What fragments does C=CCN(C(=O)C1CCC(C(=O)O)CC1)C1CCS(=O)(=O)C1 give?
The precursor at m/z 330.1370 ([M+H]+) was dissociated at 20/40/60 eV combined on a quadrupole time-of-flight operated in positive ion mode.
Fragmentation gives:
m/z int label
330.138 4 C15H24NO5S+
312.127 72 C15H22NO4S+
284.132 7 C14H22NO3S+
176.074 91 C7H14NO2S+
155.071 10 C8H11O3+
127.076 21 C7H11O2+
109.065 23 C7H9O+
96.081 8 C6H10N+
81.070 100 C6H9+
79.055 20 C6H7+
77.039 3 C6H5+
Collision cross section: 176.4
